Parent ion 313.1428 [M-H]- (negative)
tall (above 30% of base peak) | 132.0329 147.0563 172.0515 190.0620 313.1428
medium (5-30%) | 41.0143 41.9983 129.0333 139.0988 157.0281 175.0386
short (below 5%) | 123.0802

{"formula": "C15H18N6O2", "rdbe": "10", "smiles": "CC(C)c1n[nH]c(CNC(=O)c2ccc3[nH]c(=O)n(C)c3c2)n1", "instrument": "Orbitrap ID-X, MSn scans merged into one pseudo-MS2", "collision_energy": "merged NCE 20/30/40/60"}
